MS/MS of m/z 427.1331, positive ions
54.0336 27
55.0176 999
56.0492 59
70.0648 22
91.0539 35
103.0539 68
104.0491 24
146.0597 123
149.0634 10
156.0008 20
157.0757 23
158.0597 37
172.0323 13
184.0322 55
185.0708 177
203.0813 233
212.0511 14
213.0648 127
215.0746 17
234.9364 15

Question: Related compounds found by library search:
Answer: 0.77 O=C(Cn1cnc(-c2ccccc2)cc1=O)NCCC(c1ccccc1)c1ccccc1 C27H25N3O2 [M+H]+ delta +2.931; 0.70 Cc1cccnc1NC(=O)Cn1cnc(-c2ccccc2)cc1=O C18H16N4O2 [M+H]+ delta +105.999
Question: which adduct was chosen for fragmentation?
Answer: [M+H]+
Question: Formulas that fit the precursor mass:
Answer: C22H20ClFN4O2 (-0.1 ppm), C13H22ClF2N8O2P (-0.4 ppm), C17H21Cl2FN8 (+1.9 ppm), C13H27N6O4PS2 (-3.4 ppm), C15H25ClF2N6S2 (+4.6 ppm); 125 CHNOPSFCl formulas within 5 ppm
Question: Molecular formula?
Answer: C22H20ClFN4O2
Question: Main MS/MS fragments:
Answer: 185.0708 C11H9N2O+, 184.0322 C9H8ClFN+, 56.0492 C3H6N+, 55.0176 C3H3O+
Question: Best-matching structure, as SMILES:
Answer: O=C(Cn1cnc(-c2ccccc2)cc1=O)N1CCN(c2ccc(F)c(Cl)c2)CC1
Question: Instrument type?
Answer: Orbitrap ID-X
Question: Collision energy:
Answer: NCE 60%
